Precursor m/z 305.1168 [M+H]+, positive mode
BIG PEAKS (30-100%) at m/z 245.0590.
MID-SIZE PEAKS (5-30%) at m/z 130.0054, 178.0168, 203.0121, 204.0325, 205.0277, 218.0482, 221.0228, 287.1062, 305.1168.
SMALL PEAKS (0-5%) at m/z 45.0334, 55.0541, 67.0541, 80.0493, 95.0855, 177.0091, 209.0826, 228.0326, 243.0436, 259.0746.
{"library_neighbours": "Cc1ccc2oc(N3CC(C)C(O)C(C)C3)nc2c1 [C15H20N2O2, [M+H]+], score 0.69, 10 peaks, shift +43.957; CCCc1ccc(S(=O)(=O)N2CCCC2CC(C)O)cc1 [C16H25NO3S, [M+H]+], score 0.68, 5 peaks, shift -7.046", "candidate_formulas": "C12H20N2O5S (+0.8 ppm), C15H17ClN4O (+1.4 ppm), C9H18F2N2O7 (+4.3 ppm); 25 CHNOPSFCl formulas within 5 ppm", "formula": "C15H17ClN4O", "precursor_ion": "C15H18ClN4O+", "neutral_losses": "H2O (water) to 287.1062", "smiles": "CC(O)CC1CCCN1c1nc2cc(Cl)ccn2c1C#N", "instrument": "Orbitrap ID-X", "collision_energy": "merged NCE 20/30/60"}
